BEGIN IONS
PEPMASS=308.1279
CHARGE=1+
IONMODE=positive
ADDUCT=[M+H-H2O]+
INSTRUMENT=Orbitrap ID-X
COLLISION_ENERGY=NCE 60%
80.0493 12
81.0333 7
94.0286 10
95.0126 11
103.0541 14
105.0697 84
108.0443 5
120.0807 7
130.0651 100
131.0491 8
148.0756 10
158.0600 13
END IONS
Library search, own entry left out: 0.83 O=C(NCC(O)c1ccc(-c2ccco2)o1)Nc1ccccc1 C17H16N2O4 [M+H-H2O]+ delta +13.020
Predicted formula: C19H19NO4
Proposed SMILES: Cc1cccc(CC(=O)NCC(O)c2ccc(-c3ccco3)o2)c1
